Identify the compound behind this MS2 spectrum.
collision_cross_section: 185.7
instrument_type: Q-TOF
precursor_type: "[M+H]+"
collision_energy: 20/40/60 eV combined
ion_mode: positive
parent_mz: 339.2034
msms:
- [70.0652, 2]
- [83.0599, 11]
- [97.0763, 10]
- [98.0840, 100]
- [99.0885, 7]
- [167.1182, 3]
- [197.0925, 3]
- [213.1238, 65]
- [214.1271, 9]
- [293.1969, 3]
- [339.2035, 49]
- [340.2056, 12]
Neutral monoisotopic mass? 338.1954
Parent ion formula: C16H27N4O4+
MS2 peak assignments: 293.1969 C15H25N4O2+, 213.1238 C10H17N2O3+, 197.0925 C9H13N2O3+, 98.0840 C5H10N2+, 97.0763 C5H9N2+, 83.0599 C4H7N2+
Which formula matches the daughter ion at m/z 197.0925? C9H13N2O3+
Characteristic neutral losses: CH2O2 (formic acid (or H2O + CO)) to 293.1969
Determine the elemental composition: C16H26N4O4
RDBE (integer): 6
Substructure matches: carboxylic acid; tertiary amine; piperazine
Structure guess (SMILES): CC(C)(C)c1nc(CN2CCN(C3(C(=O)O)CCOC3)CC2)no1
